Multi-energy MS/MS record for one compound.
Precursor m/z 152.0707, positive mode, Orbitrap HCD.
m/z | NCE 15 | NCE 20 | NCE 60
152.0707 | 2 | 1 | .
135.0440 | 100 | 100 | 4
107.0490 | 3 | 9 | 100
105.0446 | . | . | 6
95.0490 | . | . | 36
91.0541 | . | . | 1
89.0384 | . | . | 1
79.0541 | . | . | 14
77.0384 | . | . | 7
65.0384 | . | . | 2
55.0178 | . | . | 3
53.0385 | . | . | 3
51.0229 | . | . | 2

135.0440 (C8H7O2+) rules the low-energy spectrum, and 107.0490 (C7H7O+) rules the high-energy one.
Question: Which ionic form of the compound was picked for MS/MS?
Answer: [M+H]+
Question: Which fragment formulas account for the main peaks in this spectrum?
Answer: 135.0440 C8H7O2+; 107.0490 C7H7O+; 95.0490 C6H7O+; 79.0541 C6H7+
Question: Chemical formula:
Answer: C8H9NO2
Question: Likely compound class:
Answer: Benzoic acids and derivatives
Question: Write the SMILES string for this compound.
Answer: NCc1ccc(C(=O)O)cc1
Question: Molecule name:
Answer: 4-(Aminomethyl)benzoic acid
